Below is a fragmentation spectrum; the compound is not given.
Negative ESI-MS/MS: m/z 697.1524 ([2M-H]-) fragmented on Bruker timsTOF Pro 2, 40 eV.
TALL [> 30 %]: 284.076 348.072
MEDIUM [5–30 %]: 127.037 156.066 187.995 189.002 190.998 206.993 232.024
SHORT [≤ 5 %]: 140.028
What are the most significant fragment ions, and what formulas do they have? 348.072 C14H16F2NO5S-, 127.037 C7H5F2-. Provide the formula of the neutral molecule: C14H17F2NO5S. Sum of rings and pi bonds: 6. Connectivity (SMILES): Cc1cc(F)c(S(=O)(=O)N2CC(C)(C)OCC2C(=O)O)cc1F.
